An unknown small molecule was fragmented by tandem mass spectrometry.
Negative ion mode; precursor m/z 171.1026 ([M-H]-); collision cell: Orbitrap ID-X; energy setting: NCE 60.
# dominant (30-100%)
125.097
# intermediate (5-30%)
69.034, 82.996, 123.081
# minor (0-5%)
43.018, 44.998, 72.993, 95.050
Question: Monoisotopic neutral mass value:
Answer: 172.1099
Question: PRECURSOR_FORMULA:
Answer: C9H15O3-
Question: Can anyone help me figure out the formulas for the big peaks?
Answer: 125.097 C8H13O-; 123.081 C8H11O-; 95.050 C6H7O-; 72.993 C2HO3-; 69.034 C4H5O-; 44.998 CHO2-; 43.018 C2H3O-
Question: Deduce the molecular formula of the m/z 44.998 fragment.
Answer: CHO2-
Question: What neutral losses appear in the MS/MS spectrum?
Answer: CH2O2 (formic acid (or H2O + CO)) to 125.097
Question: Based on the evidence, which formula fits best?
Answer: C9H16O3
Question: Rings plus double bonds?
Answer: 2
Question: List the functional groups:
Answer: carboxylic acid, alcohol
Question: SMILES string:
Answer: C1CCCCC1CC(O)C(=O)O
